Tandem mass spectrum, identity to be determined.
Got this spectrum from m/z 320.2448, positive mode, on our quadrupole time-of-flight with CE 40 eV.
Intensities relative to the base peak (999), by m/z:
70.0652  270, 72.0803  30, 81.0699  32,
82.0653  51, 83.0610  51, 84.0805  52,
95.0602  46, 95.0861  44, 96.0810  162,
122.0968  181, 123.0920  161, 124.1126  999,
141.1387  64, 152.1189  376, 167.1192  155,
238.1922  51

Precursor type [M+H]+; M(neutral) = 320.2448 - 1.0073 = 319.2375 Da.
Accurate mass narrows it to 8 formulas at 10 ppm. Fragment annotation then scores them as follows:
C17H29N5O +1.0 ppm, 99%
C14H30FN5O2 -2.6 ppm, 69%
C15H34N3O2P -4.2 ppm, 63%
Looks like C17H29N5O is the answer: fragments fit, +1.0 ppm, RDBE 6.
Given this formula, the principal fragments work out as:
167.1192 C9H15N2O+, loss of C8H15N3
152.1189 C8H14N3+, loss of C9H16N2O
141.1387 C8H17N2+, loss of C9H13N3O
124.1126 C8H14N+, loss of C9H16N4O
123.0920 C7H11N2+, loss of C10H19N3O
122.0968 C8H12N+, loss of C9H18N4O
96.0810 C6H10N+, loss of C11H20N4O
84.0805 C5H10N+, loss of C12H20N4O; tetrahydropyridinium (piperidine type)
70.0652 C4H8N+, loss of C13H22N4O
Likely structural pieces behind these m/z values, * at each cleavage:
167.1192 *C(=O)NC1CCN(C2CC2)CC1
152.1189 *CNC(C)Cn1cc(C)cn1
141.1387 *NC1CCN(C2CC2)CC1
124.1126 *C1CCN(C2CC2)CC1
Record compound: N-(1-cyclopropylpiperidin-4-yl)-2-{[1-(4-methyl-1H-pyrazol-1-yl)propan-2-yl]amino}acetamide [C17H29N5O] Cc1cnn(CC(C)NCC(=O)NC2CCN(C3CC3)CC2)c1
Chiral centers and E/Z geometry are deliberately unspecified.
